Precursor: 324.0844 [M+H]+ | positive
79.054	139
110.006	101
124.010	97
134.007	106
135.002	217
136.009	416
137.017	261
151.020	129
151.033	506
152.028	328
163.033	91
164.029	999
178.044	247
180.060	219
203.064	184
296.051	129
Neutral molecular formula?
C14H17N3O2S2
Label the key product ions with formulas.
203.064 C11H11N2S+, 180.060 C8H10N3S+, 178.044 C8H8N3S+, 164.029 C7H6N3S+, 152.028 C6H6N3S+, 137.017 C6H5N2S+, 136.009 C6H4N2S+, 135.002 C6H3N2S+
Canonical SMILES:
O=S1(=O)CCN(c2ncnc3ccsc23)CCC12CCC2
MS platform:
Bruker timsTOF Pro 2
CE:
60 eV
CCS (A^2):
167.6
